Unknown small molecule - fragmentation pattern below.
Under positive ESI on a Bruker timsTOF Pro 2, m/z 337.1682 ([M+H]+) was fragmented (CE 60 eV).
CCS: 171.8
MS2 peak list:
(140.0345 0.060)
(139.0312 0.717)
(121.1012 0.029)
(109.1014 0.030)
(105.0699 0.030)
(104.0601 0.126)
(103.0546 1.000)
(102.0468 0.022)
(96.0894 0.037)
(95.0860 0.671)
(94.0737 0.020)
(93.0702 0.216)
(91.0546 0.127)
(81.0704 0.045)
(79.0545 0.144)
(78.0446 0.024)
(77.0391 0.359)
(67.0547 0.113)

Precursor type [M+H]+; M(neutral) = 337.1682 - 1.0073 = 336.1609 Da.
Formula: C18H25ClN2O2, +1.4 ppm, RDBE 7 (one of 42 candidates at 10 ppm).
Assigned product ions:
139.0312 C8H8Cl+, loss of C10H18N2O2
103.0546 C8H7+, loss of C10H19ClN2O2
95.0860 C7H11+, loss of C11H15ClN2O2
93.0702 C7H9+, loss of C11H17ClN2O2
91.0546 C7H7+, loss of C11H19ClN2O2; benzyl/tropylium
81.0704 C6H9+, loss of C12H17ClN2O2
79.0545 C6H7+, loss of C12H19ClN2O2
77.0391 C6H5+, loss of C12H21ClN2O2; phenyl
67.0547 C5H7+, loss of C13H19ClN2O2
Give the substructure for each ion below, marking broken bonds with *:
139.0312 *CCc1cccc(Cl)c1
103.0546 *CCc1cccc(*)c1
93.0702 *Cc1cccc(*)c1
91.0546 *Cc1cccc(*)c1
Taken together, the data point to C12(CCCC1NC(=O)NCCc1cccc(Cl)c1)CCOCC2 (C18H25ClN2O2).
